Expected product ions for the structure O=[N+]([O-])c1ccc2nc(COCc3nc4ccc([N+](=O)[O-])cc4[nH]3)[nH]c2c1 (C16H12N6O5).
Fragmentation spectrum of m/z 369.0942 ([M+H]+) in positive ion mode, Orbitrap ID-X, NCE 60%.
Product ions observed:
Major, 30-100%: 146.0475 118.0525 192.0405
Moderate, 5-30%: 176.0458 130.0526 132.0682 178.0375
Minor, 0-5%: 131.0604 161.0586 162.0425 134.0475
